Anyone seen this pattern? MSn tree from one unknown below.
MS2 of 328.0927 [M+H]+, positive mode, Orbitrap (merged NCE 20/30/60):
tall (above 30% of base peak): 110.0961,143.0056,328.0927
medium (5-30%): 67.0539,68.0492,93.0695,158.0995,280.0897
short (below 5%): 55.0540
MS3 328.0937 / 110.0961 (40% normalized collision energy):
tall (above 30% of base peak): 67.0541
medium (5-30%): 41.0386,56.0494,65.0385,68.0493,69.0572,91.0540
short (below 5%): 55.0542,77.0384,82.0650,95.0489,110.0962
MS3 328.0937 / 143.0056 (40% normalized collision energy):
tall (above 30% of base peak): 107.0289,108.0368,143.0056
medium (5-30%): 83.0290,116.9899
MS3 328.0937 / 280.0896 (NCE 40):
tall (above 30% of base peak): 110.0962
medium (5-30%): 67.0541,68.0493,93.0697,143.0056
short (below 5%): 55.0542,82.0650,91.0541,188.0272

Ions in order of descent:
C16H20ClFNOS+, minus C9H8ClFOS gives C7H12N+
C16H20ClFNOS+, minus C9H15NOS gives C7H5ClF+
C16H20ClFNOS+, minus CH4S gives C15H16ClFNO+
Elemental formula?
C16H19ClFNOS
Give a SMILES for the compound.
CSC1CC2CCC(C1)N2C(=O)Cc1c(F)cccc1Cl
